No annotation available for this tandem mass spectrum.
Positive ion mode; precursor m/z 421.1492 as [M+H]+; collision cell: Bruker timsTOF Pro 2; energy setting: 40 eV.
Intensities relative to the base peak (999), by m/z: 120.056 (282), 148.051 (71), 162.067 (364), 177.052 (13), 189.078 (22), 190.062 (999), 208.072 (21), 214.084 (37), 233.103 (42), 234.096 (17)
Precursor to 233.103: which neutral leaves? C9H7F3O. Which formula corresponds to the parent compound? C20H19F3N4O3. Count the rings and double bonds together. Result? 12. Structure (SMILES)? Cc1oc(-c2cnn(C)c2)nc1C(=O)N1CCOC(c2ccc(C(F)(F)F)cc2)C1.
